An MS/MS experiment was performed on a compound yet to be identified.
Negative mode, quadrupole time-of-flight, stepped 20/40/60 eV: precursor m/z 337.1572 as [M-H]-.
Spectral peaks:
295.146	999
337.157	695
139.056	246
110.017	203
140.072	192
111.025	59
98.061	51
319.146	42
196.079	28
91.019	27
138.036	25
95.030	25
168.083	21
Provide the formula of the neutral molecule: C17H23FN2O4. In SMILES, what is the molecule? CCOc1ccc(CNC(=O)C2(O)CCCN(C(C)=O)C2)cc1F. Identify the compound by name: 1-acetyl-N-[(4-ethoxy-3-fluorophenyl)methyl]-3-hydroxypiperidine-3-carboxamide.
